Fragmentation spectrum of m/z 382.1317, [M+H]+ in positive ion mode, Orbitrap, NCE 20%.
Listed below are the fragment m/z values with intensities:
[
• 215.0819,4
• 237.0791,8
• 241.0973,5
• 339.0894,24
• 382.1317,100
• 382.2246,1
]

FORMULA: C21H20ClN3O2
RDBE: 13
SMILES: Cc1ccc(Cl)cc1N1CCN(C(=O)c2cc(-c3ccccc3)on2)CC1
NAME: 1-(5-chloro-2-methylphenyl)-4-[(5-phenyl-3-isoxazolyl)carbonyl]piperazine
